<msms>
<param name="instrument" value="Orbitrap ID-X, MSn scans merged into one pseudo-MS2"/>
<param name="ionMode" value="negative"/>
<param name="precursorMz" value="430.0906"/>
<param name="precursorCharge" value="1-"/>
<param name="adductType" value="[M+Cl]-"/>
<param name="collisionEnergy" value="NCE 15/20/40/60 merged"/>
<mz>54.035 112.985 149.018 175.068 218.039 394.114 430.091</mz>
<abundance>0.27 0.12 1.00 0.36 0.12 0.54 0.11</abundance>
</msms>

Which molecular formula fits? C20H18FN5OS
Functional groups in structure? amide; benzene ring; thiophene; pyrazole; aryl fluoride
Assigned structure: Cn1nc(-c2ccc(F)cc2)cc1C(=O)NCCn1ccc(-c2ccsc2)n1
